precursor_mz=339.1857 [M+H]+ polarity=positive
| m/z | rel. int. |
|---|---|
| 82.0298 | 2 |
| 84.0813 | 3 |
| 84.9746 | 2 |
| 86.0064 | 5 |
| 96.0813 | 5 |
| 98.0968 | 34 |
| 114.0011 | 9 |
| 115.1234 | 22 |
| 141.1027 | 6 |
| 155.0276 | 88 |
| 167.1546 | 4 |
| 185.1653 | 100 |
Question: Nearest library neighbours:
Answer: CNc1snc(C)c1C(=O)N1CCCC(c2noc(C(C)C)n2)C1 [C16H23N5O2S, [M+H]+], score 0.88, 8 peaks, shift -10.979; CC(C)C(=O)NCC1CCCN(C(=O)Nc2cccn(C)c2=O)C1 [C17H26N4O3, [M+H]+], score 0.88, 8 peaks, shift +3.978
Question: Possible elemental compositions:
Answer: C16H26N4O2S (+2.3 ppm), C11H27ClN8S (+4.8 ppm), C13H24F2N4O4 (+5.5 ppm), C18H24F2N2O2 (-6.4 ppm); 36 CHNOPSFCl formulas within 10 ppm
Question: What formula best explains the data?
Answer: C16H26N4O2S
Question: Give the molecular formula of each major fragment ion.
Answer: 185.1653 C10H21N2O+; 155.0276 C6H7N2OS+; 98.0968 C6H12N+
Question: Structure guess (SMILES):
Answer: CCCC(=O)NCC1CCCN(C(=O)c2c(C)nsc2NC)C1
Question: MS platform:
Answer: Bruker timsTOF Pro 2
Question: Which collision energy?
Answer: 40 eV
Question: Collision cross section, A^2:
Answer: 177.0
